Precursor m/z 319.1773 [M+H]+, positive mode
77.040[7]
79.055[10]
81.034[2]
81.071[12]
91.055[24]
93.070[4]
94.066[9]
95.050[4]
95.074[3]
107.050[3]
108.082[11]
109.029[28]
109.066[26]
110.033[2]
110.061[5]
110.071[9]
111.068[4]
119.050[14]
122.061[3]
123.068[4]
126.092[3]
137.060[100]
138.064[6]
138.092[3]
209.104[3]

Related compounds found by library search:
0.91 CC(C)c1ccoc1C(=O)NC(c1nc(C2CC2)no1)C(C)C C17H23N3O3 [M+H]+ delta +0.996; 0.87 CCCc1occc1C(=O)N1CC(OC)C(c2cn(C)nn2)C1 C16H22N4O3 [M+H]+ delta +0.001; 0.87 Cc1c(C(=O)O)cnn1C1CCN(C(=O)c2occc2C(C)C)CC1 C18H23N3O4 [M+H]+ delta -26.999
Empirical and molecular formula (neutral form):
C16H22N4O3
Compound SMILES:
COC1CN(C(=O)c2occc2C(C)C)CC1c1cn(C)nn1
Instrument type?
Bruker timsTOF Pro 2
CE:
40 eV
Collision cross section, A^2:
174.5
